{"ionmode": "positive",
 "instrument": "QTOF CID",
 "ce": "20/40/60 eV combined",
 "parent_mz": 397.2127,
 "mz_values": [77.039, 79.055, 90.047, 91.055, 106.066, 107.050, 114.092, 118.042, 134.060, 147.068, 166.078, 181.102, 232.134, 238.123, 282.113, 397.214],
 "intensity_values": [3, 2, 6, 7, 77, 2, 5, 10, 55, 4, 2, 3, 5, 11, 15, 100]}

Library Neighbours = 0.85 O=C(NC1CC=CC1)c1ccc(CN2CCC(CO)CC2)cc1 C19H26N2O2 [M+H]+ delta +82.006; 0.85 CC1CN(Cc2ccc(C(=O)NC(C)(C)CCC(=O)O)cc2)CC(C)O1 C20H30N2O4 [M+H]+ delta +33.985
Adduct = [M+H]+
Candidate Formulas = C23H28N2O4 (+1.3 ppm), C19H32F3O3P (+3.3 ppm), C19H34ClFO5 (-6.2 ppm); 76 CHNOPSFCl formulas within 10 ppm
Formula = C23H28N2O4
Fragments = 282.113 C17H16NO3+; 238.123 C16H16NO+; 134.060 C8H8NO+; 118.042 C8H6O+; 106.066 C7H8N+
Diagnostic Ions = 91.055 = benzyl/tropylium; 77.039 = phenyl
Smiles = c1cc(C(=O)NC(Cc2ccccc2)C(=O)O)ccc1CN1CC(C)OC(C)C1
